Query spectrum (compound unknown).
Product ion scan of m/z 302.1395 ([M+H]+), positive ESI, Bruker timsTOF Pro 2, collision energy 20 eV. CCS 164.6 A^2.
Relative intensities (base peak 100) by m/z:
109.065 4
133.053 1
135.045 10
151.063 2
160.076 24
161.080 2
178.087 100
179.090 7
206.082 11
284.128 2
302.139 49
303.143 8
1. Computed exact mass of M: 301.1314
2. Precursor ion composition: C17H20NO4+
3. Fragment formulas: 206.082 C11H12NO3+, 178.087 C10H12NO2+, 160.076 C10H10NO+, 135.045 C8H7O2+, 109.065 C7H9O+
4. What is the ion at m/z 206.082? C11H12NO3+
5. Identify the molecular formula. C17H19NO4
6. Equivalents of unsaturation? 9
7. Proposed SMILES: Cc1ccc(C2COCCN2Cc2ccccc2C(=O)O)o1
8. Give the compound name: 2-{[3-(5-methylfuran-2-yl)morpholin-4-yl]methyl}benzoic acid
